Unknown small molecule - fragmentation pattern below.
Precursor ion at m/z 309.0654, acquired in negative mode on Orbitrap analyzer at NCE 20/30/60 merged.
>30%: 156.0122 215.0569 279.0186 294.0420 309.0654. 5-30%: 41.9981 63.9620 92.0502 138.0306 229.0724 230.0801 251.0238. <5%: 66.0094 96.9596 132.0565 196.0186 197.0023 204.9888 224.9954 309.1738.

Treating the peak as [M-H]- leaves a neutral of 309.0654 + 1.0073 = 310.0727 Da.
Formula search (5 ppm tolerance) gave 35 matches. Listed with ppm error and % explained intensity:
C15H10F4N2O -0.8 ppm, 62%
C12H14N4O4S -2.9 ppm, 98%
C10H8F2N8O2 -3.7 ppm, 84%
C12H11FN4O5 +4.3 ppm, 65%
C7H17F2N2O7P -4.7 ppm, 54%
Peak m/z 63.9620 is consistent with O2S-, a subformula of C12H14N4O4S but not of C10H8F2N8O2.
Fragment-based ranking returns C12H14N4O4S; error = -2.9 ppm, RDBE = 8.
Given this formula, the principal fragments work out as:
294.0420 C11H10N4O4S-, loss of a methyl radical (CH3)
279.0186 C10H7N4O4S-, loss of C2H6
251.0238 C9H7N4O3S-, loss of C3H6O
156.0122 C6H6NO2S-, loss of C6H7N3O2
138.0306 C5H4N3O2-, loss of C7H9NO2S
92.0502 C6H6N-, loss of C6H7N3O4S
63.9620 O2S-, loss of C12H13N4O2
Matched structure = Sulfadoxine, C12H14N4O4S, COc1ncnc(NS(=O)(=O)c2ccc(N)cc2)c1OC
